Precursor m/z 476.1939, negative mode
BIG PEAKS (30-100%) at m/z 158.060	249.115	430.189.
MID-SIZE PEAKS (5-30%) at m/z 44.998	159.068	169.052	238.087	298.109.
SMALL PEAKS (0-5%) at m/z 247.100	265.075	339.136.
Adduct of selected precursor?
[M+HCOO]-
Formula:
C24H25N5O3
Q: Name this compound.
2-{4-BENZYL-5-METHYL-7-OXO-2-PHENYL-4H,7H-[1,2,4]TRIAZOLO[1,5-A]PYRIMIDIN-6-YL}-N-(2-METHOXYETHYL)ACETAMIDE
Inferred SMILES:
COCCNC(=O)Cc1c(C)n(Cc2ccccc2)c2nc(-c3ccccc3)nn2c1=O
Instrument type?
Orbitrap ID-X
CE:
NCE 15/20/60 merged
